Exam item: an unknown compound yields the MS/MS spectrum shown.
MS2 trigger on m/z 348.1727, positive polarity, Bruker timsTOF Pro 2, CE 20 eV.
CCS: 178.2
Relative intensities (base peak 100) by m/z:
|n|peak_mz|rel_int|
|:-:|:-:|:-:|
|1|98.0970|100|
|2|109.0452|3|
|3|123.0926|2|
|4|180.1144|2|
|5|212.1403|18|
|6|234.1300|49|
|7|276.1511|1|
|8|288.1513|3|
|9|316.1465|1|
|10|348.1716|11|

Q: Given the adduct [M+H]+, what is the neutral mass? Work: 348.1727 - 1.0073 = 347.1654 Da.
Of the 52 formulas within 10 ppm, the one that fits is C18H22FN3O3 (+2.6 ppm, RDBE 9).
Taking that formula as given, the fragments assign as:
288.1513 C16H19FN3O+, loss of C2H4O2
234.1300 C14H17FNO+, loss of C4H6N2O2
98.0970 C6H12N+, loss of C12H11FN2O3
Solution: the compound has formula C18H22FN3O3 and SMILES COCc1nc(C2CCCCCN2C(=O)Cc2cccc(F)c2)no1.
